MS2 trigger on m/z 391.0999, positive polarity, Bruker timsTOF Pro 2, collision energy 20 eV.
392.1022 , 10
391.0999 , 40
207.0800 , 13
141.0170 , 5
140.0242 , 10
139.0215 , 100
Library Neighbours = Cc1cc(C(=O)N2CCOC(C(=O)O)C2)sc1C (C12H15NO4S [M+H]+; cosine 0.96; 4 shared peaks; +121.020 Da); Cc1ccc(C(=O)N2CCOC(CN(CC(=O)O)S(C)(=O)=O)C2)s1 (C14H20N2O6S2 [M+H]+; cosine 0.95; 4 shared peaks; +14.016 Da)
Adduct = [M+H]+
Neutral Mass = 390.0919
Formula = C15H22N2O6S2
Precursor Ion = C15H23N2O6S2+
Smiles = Cc1cc(C(=O)N2CCOC(CN(CC(=O)O)S(C)(=O)=O)C2)sc1C
